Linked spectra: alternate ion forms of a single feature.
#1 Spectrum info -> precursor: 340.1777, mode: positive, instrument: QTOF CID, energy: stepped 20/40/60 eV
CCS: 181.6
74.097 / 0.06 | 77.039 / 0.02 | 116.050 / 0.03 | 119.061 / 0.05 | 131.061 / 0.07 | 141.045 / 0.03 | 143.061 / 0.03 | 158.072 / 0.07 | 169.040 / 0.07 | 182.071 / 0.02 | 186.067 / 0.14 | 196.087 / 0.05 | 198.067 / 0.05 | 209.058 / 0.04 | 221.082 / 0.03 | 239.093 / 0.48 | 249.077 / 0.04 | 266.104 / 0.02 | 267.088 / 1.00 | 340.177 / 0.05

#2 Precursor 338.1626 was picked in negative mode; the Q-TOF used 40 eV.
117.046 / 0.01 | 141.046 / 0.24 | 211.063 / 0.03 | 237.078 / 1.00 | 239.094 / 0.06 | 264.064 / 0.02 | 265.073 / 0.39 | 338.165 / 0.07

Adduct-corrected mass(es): 339.1704 from 340.1777 as [M+H]+; 339.1699 from 338.1626 as [M-H]-.
Question: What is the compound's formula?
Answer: C18H21N5O2
Question: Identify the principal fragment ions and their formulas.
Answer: from the [M-H]- precursor, 265.073 C14H9N4O2-, 239.094 C13H11N4O-, 237.078 C13H9N4O-
Question: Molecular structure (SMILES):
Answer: CC(C)CNC(=O)CCc1nc2c(cnn2-c2ccccc2)c(=O)[nH]1
